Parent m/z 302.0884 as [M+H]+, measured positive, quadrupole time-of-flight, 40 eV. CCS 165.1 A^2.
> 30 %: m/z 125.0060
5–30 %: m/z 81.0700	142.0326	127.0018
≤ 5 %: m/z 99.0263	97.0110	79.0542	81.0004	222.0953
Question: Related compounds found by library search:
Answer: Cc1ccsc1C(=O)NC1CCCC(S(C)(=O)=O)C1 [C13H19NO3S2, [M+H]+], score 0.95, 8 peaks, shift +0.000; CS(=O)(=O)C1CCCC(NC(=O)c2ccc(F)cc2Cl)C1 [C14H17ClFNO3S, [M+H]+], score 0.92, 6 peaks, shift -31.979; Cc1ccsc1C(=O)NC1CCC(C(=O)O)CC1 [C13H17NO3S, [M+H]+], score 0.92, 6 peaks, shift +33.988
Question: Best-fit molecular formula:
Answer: C13H19NO3S2
Question: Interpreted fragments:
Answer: 142.0326 C6H8NOS+; 125.0060 C6H5OS+; 99.0263 C5H7S+; 97.0110 C5H5S+; 81.0700 C6H9+
Question: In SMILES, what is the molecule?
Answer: Cc1ccc(C(=O)NC2CCCC(S(C)(=O)=O)C2)s1
